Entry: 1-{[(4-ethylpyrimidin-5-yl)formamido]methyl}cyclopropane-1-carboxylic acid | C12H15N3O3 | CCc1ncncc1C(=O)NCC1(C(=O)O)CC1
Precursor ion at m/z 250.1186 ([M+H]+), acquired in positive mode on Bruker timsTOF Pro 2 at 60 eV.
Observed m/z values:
M/Z       rel. int. annotation
-----------------------------
135.0566  0.34      C7H7N2O+
108.0449  0.35      C6H6NO+
107.0613  0.29      C6H7N2+
105.0444  0.05      C6H5N2+
94.0529   0.09      C5H6N2+
92.0375   0.03      C5H4N2+
81.0335   0.03      C5H5O+
80.0498   1.00      C5H6N+
79.0417   0.03      C5H5N+
79.0286   0.06      C4H3N2+
78.0345   0.06      C5H4N+
67.0423   0.04      C4H5N+
CCS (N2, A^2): 159.6
